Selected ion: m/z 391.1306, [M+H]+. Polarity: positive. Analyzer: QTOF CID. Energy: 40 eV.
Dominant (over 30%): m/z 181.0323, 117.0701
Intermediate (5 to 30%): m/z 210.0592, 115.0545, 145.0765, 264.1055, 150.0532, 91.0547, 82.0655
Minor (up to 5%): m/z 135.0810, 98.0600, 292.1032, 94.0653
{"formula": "C17H21F3N2O3S", "groups": "amide, sulfonamide, benzene ring, piperidine, trifluoromethyl", "smiles": "O=C(NCC(F)(F)F)C1CCN(S(=O)(=O)c2ccc3c(c2)CCC3)CC1"}
